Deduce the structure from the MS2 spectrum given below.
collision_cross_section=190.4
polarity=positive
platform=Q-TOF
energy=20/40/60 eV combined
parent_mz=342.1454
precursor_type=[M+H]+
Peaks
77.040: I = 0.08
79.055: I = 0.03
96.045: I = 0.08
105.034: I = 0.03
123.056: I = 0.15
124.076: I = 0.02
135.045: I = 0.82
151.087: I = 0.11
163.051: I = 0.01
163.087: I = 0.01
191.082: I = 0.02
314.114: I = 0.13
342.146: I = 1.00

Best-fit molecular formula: C18H19N3O4. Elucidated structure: O=C(Cn1cnc(C2CCC2)cc1=O)NCc1ccc2c(c1)OCO2.
